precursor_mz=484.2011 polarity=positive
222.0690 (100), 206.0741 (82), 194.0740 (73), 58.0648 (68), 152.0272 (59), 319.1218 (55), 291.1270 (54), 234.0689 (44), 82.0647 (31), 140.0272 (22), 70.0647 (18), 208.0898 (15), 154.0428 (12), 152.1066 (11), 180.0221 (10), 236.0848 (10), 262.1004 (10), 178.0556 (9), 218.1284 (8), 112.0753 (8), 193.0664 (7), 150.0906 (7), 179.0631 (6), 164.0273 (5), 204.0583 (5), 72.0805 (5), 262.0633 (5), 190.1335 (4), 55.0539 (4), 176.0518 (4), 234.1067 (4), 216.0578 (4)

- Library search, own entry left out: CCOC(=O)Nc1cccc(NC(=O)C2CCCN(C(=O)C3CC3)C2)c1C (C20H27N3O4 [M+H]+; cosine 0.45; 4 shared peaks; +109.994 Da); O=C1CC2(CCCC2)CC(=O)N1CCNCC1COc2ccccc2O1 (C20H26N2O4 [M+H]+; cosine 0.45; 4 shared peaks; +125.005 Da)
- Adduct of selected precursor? [M+H]+
- State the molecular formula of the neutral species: C24H29N5O4S
- Product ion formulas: 319.1218 C15H19N4O2S+, 291.1270 C14H19N4OS+, 234.0689 C11H12N3OS+, 222.0690 C10H12N3OS+, 206.0741 C10H12N3S+, 194.0740 C9H12N3S+, 152.0272 C6H6N3S+, 58.0648 C3H8N+
- Mass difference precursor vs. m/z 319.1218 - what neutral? C9H11NO2
- Which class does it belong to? Benzenoids > Benzene and substituted derivatives > Benzoic acids and derivatives
- Identify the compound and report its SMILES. C(=O)(NC1CC1)C1CCN(c2cc(SCC(=O)Nc3ccc(C(=O)OCC)cc3)ncn2)CC1
- What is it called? ETHYL 4-[2-({6-[4-(CYCLOPROPYLCARBAMOYL)PIPERIDIN-1-YL]PYRIMIDIN-4-YL}SULFANYL)ACETAMIDO]BENZOATE
- Instrument: Orbitrap ID-X
- Which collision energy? 60% (normalized)
